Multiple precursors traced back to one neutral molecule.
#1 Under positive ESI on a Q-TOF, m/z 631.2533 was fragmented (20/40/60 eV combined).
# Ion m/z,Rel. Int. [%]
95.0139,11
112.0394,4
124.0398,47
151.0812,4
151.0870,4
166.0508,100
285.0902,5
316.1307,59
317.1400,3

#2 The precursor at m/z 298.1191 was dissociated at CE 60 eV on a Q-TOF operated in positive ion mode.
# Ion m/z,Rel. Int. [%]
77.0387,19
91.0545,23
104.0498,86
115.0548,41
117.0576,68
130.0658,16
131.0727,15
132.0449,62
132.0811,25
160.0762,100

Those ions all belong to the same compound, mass 315.1230 from 631.2533 as [2M+H]+; 315.1224 from 298.1191 as [M+H-H2O]+.
Question: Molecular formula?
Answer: C16H17N3O4
Question: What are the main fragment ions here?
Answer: from the [M+H-H2O]+ precursor, 160.0762 C10H10NO+; 132.0811 C9H10N+; 132.0449 C8H6NO+; 117.0576 C8H7N+; 104.0498 C7H6N+
Question: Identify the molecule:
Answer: 3-{3-[(furan-2-yl)formamido]propanamido}-N-methylbenzamide
Question: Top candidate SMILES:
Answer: CNC(=O)c1cccc(NC(=O)CCNC(=O)c2ccco2)c1
